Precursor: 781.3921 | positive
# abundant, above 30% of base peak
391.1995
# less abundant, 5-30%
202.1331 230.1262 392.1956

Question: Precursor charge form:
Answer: [2M+H]+
Question: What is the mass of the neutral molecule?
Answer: 390.1917
Question: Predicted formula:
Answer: C20H22N8O
Question: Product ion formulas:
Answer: 391.1995 C20H23N8O+, 202.1331 C12H16N3+
Question: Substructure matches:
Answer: amide, pyrrolidine, pyrazole, pyrimidine
Question: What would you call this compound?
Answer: 1-(pyrimidin-2-yl)-N-[1-(pyrimidin-2-yl)-1H-pyrazol-4-yl]-octahydro-1H-indole-2-carboxamide
Question: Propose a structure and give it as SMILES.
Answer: O=C(Nc1cnn(-c2ncccn2)c1)C1CC2CCCCC2N1c1ncccn1
Question: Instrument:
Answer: Bruker timsTOF Pro 2
Question: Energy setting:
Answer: 20 eV
Question: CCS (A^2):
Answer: 281.0
